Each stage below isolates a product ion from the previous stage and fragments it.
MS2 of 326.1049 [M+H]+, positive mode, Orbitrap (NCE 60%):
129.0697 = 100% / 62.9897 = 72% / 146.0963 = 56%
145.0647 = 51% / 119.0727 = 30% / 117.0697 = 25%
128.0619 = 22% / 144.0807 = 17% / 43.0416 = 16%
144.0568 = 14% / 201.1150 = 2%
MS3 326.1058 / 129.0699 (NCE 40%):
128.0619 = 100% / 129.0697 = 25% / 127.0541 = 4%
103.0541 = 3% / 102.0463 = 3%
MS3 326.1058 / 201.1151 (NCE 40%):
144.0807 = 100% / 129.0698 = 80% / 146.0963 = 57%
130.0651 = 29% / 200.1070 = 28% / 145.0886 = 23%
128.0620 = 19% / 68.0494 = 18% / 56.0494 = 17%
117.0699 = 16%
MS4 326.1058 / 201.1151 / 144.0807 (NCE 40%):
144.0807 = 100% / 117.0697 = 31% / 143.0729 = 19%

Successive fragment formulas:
C15H20NO5S+, minus C5H11NO5S gives C10H9+
C15H20NO5S+, minus C2H5O4S gives C13H15NO+, minus C3H5O gives C10H10N+
{"formula": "C15H19NO5S", "smiles": "C(C)(C(=O)N1CC(C(=O)O)C(c2ccccc2)C1)S(C)(=O)=O"}
